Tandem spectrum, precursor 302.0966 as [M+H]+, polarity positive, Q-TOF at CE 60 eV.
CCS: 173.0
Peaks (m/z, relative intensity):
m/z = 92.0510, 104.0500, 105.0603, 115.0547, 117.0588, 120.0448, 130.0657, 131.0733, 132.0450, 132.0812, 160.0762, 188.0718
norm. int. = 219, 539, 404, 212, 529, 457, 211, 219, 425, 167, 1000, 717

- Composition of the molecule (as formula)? C15H15N3O2S
- SMILES: Cc1cnc(NC(=O)c2ccc(N3CCCC3=O)cc2)s1
